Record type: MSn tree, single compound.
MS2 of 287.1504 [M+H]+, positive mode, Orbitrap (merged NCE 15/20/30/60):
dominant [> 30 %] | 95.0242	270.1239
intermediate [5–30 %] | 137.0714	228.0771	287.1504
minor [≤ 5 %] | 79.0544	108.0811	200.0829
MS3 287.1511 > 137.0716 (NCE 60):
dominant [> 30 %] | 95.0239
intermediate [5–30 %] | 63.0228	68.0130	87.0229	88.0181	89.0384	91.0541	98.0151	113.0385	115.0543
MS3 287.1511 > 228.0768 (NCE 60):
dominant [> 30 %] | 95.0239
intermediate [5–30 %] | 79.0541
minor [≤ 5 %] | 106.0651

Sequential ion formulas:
C15H19N4O2+ -(C8H10N2O)-> C7H9N2O+
C15H19N4O2+ -(C3H9N)-> C12H10N3O2+
Formula	C15H18N4O2
Smiles	Cc1ccc(C(N)=O)cc1NC(=O)c1cnn(C(C)C)c1
